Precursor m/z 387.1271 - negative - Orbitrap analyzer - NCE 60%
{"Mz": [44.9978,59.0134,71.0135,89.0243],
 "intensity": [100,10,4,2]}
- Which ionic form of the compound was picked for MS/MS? [M+HCOO]-
- Neutral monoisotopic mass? 342.1292
- Formula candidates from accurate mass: C18H16F2N4O (-0.9 ppm), C21H15FN4 (+2.4 ppm), C13H19FN6O2S (+4.3 ppm); 33 CHNOPSFCl formulas within 5 ppm
- Formula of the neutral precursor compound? C18H16F2N4O
- Compound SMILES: c1ccc(-n2nc(NC(=O)NCc3ccc(F)c(F)c3)cc2C)cc1
